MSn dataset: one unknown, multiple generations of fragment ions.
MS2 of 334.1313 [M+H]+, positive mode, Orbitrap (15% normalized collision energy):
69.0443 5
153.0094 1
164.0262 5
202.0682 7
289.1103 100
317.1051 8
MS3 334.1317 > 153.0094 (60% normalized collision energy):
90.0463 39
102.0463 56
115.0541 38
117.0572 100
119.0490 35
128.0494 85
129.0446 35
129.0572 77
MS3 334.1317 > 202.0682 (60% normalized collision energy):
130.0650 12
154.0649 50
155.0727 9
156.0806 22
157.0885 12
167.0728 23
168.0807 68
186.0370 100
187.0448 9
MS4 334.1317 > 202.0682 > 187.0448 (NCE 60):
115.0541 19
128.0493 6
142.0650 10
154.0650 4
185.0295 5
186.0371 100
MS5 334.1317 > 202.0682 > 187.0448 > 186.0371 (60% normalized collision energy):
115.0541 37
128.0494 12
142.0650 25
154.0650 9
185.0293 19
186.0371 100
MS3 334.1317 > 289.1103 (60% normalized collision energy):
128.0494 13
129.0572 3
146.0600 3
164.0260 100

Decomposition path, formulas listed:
C17H21ClN3O2+ -(CH3NO)-> C16H18ClN2O+
1. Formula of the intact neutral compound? C17H20ClN3O2
2. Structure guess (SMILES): NC(=O)C1(NC(=O)Cn2ccc3ccc(Cl)cc32)CCCCC1
